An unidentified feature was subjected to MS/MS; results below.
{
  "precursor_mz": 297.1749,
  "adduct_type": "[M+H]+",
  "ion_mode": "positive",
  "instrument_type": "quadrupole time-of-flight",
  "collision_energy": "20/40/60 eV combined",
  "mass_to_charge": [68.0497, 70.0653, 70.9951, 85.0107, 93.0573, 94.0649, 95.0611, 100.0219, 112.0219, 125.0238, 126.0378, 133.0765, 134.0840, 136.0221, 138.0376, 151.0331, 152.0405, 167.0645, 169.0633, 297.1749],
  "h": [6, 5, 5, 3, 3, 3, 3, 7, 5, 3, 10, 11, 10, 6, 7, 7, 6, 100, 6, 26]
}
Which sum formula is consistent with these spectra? C14H24N4OS. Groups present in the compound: amide; tertiary amine; aniline nitrogen; thiazole. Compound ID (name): 2-[({2-[cyclopropyl(methyl)amino]-1,3-thiazol-4-yl}methyl)(2-methylpropyl)amino]acetamide. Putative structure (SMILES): CC(C)CN(CC(N)=O)Cc1csc(N(C)C2CC2)n1.
